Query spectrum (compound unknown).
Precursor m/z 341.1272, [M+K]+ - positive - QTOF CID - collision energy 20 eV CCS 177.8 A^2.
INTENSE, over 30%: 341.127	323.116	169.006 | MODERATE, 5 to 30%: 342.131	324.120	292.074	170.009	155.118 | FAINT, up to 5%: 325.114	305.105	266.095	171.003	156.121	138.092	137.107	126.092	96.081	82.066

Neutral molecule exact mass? 302.1630. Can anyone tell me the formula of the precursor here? C17H22KN2O3+. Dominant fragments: 323.116 C17H20KN2O2+, 292.074 C16H15KNO2+, 169.006 C9H6KO+, 96.081 C6H10N+. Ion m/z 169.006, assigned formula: C9H6KO+. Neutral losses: H2O (water) to 323.116. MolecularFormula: C17H22N2O3. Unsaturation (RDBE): 8. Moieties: amide, lactam, benzene ring. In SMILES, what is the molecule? C1(CC(=O)Nc2ccccc2N2CCCC2=O)CCCCO1.
